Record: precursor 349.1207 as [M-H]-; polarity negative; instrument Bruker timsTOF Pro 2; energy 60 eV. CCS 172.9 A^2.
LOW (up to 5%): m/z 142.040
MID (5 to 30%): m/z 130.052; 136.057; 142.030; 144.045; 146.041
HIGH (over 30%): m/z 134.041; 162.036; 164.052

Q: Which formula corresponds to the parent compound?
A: C17H19FN2O5
Q: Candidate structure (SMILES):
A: O=C(O)C1CN(C(=O)CCN2C(=O)CCc3cc(F)ccc32)CCO1
